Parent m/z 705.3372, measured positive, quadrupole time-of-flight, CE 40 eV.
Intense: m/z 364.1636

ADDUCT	[2M+Na]+
NEUTRAL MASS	341.1739
FORMULA	C19H23N3O3
